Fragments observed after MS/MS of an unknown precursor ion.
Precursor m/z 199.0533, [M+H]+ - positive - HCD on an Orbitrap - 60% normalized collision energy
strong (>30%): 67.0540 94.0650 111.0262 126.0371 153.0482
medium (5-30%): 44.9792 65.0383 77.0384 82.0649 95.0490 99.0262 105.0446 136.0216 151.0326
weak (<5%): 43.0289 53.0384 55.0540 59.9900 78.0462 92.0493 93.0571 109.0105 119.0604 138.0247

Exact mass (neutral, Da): 198.0463. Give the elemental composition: C8H10N2O2S. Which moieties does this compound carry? carboxylic acid; aniline nitrogen; thiazole. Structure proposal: Nc1nc2c(s1)CCCC2C(=O)O.
